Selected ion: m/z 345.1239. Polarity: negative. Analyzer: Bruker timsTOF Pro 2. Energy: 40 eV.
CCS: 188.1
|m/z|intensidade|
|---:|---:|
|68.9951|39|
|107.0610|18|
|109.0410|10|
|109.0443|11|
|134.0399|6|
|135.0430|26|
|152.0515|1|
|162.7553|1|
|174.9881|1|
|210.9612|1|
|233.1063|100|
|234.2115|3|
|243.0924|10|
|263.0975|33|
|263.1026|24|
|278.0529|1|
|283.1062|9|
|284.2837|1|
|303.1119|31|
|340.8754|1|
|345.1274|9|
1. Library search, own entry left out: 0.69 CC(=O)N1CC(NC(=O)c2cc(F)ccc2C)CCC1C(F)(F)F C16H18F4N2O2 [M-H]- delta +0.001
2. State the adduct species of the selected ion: [M-H]-
3. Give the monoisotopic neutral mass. 346.1304
4. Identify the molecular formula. C16H18F4N2O2
5. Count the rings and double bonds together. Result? 7
6. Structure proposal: CC(=O)N1CC(NC(=O)c2ccc(C)c(F)c2)CCC1C(F)(F)F
